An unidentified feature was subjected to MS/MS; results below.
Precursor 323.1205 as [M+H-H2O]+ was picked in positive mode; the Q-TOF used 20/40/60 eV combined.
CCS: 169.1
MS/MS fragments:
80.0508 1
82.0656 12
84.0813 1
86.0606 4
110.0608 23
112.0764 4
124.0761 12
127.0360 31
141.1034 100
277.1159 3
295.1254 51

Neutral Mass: 340.1235
Precursor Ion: C16H17F2N2O3+
Fragments: 295.1254 C15H17F2N2O2+; 141.1034 C7H13N2O+; 127.0360 C7H5F2+; 124.0761 C7H10NO+; 82.0656 C5H8N+
Neutral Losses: CO (carbon monoxide) to 295.1254
Formula: C16H18F2N2O4
Rdbe: 8
Groups: carboxylic acid, amide, benzene ring, piperidine, aryl fluoride
Smiles: CNC(=O)C1CCC(C(=O)O)N(C(=O)Cc2cccc(F)c2F)C1
